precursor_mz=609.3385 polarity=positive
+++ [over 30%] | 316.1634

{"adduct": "[2M+Na]+", "formula": "C15H23N3O3", "fragments": "316.1634 C15H23N3NaO3+", "instrument": "Bruker timsTOF Pro 2", "collision_energy": "20 eV", "ccs": "237.4"}
